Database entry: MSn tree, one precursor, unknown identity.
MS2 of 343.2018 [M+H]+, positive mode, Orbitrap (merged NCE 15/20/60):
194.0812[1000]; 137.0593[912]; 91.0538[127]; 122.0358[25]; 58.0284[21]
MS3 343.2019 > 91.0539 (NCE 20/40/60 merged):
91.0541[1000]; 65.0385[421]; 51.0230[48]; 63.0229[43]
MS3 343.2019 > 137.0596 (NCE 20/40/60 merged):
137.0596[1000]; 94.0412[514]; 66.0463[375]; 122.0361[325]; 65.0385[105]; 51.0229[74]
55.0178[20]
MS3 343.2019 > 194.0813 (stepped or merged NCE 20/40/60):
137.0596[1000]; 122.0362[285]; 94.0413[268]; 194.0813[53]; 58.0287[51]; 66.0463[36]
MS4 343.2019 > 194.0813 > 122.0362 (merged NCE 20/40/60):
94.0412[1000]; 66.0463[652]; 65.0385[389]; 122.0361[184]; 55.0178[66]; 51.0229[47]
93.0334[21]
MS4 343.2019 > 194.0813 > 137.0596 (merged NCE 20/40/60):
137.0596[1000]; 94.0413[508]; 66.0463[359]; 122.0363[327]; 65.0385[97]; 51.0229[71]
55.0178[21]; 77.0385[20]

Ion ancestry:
C20H27N2O3+ -(C13H20N2O3)-> C7H7+
C20H27N2O3+ -(C12H18N2O)-> C8H9O2+
C20H27N2O3+ -(C10H15N)-> C10H12NO3+ -(C3H6NO)-> C7H6O2+
C20H27N2O3+ -(C10H15N)-> C10H12NO3+ -(C2H3NO)-> C8H9O2+
formula: C20H26N2O3
smiles: CCCC(NCc1ccc(OCC(N)=O)c(OC)c1)c1ccccc1
